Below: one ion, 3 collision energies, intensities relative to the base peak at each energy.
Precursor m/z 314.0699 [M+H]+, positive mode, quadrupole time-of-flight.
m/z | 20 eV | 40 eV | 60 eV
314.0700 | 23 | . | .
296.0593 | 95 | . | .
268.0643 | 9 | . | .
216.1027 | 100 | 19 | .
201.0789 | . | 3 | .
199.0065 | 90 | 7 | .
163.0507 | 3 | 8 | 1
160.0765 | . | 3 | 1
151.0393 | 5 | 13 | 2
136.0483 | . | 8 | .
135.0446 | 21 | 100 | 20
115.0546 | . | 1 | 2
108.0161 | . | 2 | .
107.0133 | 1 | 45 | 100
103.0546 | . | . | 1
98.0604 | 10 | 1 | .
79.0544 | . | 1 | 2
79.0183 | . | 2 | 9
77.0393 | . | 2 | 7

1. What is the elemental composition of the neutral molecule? C13H15NO6S
2. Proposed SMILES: O=C(O)C1CCN(S(=O)(=O)c2ccc3c(c2)OCCO3)C1
